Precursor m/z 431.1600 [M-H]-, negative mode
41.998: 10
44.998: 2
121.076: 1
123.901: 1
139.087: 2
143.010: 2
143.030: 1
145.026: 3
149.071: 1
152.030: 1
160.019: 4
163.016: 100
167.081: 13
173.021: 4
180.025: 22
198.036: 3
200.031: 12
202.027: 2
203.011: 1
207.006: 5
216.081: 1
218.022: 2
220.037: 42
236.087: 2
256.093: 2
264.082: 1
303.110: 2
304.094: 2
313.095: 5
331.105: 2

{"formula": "C20H24F4N2O4", "groups": "amide, ketone, carbamate, benzene ring, piperidine, trifluoromethyl, aryl fluoride", "smiles": "CC(C)(C)OC(=O)N1CCC(C(=O)NCC(=O)c2ccc(F)c(C(F)(F)F)c2)CC1", "instrument": "Orbitrap ID-X", "collision_energy": "60% (normalized)"}
